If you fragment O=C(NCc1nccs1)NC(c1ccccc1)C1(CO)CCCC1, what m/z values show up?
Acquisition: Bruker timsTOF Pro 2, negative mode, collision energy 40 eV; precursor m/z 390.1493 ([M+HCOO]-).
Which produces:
|mass/charge|Relative|
|---:|---:|
|97.0666|100|
|83.9915|25|
|138.9964|24|
|204.1396|13|
|230.1189|7|
|344.1435|5|
|96.0816|4|
|157.1017|3|
|106.0662|2|
